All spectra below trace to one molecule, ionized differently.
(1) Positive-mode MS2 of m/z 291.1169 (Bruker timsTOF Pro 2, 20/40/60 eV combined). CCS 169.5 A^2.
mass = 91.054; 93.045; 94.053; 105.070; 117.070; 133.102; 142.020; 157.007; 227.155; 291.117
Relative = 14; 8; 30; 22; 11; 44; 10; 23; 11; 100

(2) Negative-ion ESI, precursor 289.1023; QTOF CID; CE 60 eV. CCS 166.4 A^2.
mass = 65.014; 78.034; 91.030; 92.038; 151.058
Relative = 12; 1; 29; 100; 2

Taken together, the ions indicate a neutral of 290.1096 from 291.1169 as [M+H]+; 290.1096 from 289.1023 as [M-H]-.
Formula: C15H18N2O2S
Fragments: from the [M-H]- precursor, 92.038 C5H4N2-, 91.030 C5H3N2-
Smiles: Cc1cc(C)c(C)c(S(=O)(=O)Nc2ccncc2)c1C
